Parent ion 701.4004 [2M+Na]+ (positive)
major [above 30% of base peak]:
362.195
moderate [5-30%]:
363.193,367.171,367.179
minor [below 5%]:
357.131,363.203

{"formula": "C19H25N5O", "fragments": "362.195 C19H25N5NaO+", "instrument": "Bruker timsTOF Pro 2", "collision_energy": "40 eV", "ccs": "263.5"}
